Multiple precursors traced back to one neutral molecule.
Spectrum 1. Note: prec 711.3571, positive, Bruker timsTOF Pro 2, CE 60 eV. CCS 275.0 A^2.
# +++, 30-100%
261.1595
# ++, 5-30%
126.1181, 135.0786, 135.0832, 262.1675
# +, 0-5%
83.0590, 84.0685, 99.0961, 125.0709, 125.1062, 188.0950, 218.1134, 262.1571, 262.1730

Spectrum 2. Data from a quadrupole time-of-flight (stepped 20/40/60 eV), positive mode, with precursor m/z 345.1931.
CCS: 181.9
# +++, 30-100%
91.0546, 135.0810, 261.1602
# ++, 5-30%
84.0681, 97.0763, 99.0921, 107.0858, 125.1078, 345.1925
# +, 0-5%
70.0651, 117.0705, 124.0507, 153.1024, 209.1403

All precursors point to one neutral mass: 344.1839 from 711.3571 as [2M+Na]+; 344.1858 from 345.1931 as [M+H]+.
Formula: C18H24N4O3
Fragments: from the [M+H]+ precursor, 261.1602 C15H21N2O2+; 135.0810 C9H11O+; 107.0858 C8H11+; 99.0921 C5H11N2+; 91.0546 C7H7+
Smiles: Cc1cccc(OC(C)C(=O)N2CCN(Cc3noc(C)n3)CC2)c1
